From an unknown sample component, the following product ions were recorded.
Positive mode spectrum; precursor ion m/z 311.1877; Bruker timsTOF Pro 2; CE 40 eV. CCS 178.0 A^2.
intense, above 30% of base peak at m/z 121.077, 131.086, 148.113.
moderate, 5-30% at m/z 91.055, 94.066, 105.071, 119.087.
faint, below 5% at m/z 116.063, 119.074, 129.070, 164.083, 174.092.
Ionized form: [M+H]+
Neutral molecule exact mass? 310.1794
Looking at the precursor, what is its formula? C18H23N4O+
Propose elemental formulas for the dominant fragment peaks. 148.113 C10H14N+; 131.086 C10H11+; 129.070 C10H9+; 121.077 C7H9N2+; 119.087 C9H11+; 105.071 C8H9+; 94.066 C6H8N+; 91.055 C7H7+
Peak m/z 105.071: C8H9+
Neutral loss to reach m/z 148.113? C8H9N3O
Which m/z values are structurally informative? 91.055 = benzyl/tropylium
Formula: C18H22N4O
Note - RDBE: 10
Identify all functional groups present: urea, benzene ring, pyrazole
Identify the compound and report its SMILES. CC1c2ccccc2CCN1C(=O)NC1CCc2cn[nH]c2C1
Library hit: 1-methyl-N-(4,5,6,7-tetrahydro-1H-indazol-6-yl)-1,2,3,4-tetrahydroisoquinoline-2-carboxamide
